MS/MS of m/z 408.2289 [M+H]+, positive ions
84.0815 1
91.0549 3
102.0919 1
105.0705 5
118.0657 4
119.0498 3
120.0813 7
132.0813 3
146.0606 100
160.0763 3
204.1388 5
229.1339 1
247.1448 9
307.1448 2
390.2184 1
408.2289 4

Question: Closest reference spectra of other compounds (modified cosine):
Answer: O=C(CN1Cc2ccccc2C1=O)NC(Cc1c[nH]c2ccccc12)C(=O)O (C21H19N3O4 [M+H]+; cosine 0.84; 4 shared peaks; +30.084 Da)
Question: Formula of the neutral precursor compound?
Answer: C24H29N3O3
Question: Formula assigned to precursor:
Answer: C24H30N3O3+
Question: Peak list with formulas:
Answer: 247.1448 C14H19N2O2+, 146.0606 C9H8NO+, 120.0813 C8H10N+
Question: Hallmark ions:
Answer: 91.0549 = benzyl/tropylium
Question: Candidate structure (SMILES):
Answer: O=C(NCc1ccccc1CN1CCC(O)CC1)C(=O)Nc1ccc2c(c1)CCC2
Question: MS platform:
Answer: Bruker timsTOF Pro 2
Question: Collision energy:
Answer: 40 eV
Question: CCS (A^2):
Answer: 209.6
